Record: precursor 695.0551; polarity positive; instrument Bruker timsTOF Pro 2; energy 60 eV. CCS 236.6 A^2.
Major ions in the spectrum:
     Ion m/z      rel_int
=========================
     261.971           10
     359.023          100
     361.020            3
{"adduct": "[2M+Na]+", "formula": "C15H13ClN2O3S"}
